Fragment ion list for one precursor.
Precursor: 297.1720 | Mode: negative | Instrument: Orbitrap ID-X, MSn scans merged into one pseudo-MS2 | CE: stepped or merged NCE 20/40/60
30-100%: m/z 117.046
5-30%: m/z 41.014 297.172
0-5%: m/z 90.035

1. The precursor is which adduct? [M-H]-
2. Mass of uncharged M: 298.1794
3. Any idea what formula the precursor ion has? C17H21N4O-
4. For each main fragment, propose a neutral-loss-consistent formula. 117.046 C7H5N2-
5. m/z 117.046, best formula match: C7H5N2-
6. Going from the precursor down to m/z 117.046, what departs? C10H16N2O
7. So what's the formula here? C17H22N4O
8. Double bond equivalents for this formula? 9
9. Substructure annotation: amide, tertiary amine, benzene ring, piperidine, pyrazole
10. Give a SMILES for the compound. CN1C2CCCC1CC(NC(=O)c1n[nH]c3ccccc13)C2
